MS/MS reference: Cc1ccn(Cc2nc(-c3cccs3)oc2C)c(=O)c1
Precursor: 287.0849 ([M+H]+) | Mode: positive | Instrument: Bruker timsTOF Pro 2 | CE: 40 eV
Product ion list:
Strong [above 30% of base peak]: m/z 178.0326; 110.0067
Medium [5-30%]: m/z 111.0040
